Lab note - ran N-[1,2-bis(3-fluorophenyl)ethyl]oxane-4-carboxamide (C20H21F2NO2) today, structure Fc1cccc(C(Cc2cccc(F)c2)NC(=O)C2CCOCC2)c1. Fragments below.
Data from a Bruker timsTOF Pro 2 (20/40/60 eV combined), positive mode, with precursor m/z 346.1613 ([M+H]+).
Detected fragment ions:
Dominant [30-100%] | 197.077,217.083
Intermediate [5-30%] | 85.066,101.040,113.061,121.046,130.087,176.062,177.070,196.070,201.052,202.059,346.162
Minor [0-5%] | 151.055,215.067,234.110
Collision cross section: 179.7
